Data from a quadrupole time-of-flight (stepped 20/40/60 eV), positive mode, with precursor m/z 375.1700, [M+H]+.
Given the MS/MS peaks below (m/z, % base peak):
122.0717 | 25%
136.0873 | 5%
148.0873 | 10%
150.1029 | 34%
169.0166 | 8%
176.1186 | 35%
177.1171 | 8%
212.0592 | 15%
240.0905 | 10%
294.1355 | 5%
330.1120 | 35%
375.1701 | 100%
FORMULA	C18H23ClN6O
NAME	5-chloro-N,N-dimethyl-6-[4-(6-methylpyridazin-3-yl)-1,4-diazepan-1-yl]pyridine-3-carboxamide
SMILES	Cc1ccc(N2CCCN(c3ncc(C(=O)N(C)C)cc3Cl)CC2)nn1
